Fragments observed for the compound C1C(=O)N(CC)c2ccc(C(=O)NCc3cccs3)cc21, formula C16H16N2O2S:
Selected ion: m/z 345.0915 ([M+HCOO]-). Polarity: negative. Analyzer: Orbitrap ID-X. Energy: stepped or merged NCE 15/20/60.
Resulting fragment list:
41.9980 6
44.9976 20
131.0369 4
132.0447 14
159.0683 3
160.0759 10
270.0461 3
271.0536 16
299.0858 100
